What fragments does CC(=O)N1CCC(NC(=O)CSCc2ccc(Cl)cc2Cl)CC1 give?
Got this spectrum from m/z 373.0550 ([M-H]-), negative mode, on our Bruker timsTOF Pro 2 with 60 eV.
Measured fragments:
m/z 84.044|11 [C4H6NO-] 112.076|35 [C6H10NO-] 141.104|100 [C7H13N2O-] 168.987|3 168.989|7 [C8H6ClS-] 189.940|7 [C7H4Cl2S-].
